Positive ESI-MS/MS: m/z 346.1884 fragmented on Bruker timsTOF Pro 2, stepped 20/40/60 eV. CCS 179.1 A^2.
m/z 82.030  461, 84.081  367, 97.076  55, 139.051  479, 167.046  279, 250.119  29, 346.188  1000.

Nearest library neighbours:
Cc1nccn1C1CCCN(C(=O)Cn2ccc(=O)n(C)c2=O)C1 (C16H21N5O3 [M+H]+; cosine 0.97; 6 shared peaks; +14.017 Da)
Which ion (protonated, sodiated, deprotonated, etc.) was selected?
[M+H]+
State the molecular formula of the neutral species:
C17H23N5O3
Peak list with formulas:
167.046 C7H7N2O3+, 139.051 C6H7N2O2+, 97.076 C5H9N2+, 84.081 C5H10N+, 82.030 C4H4NO+
Do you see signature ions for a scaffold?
84.081 = tetrahydropyridinium (piperidine type)
Identify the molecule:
1-{2-[3-(2-ethyl-1H-imidazol-1-yl)piperidin-1-yl]-2-oxoethyl}-3-methyl-1,2,3,4-tetrahydropyrimidine-2,4-dione
Which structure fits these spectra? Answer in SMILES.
CCc1nccn1C1CCCN(C(=O)Cn2ccc(=O)n(C)c2=O)C1
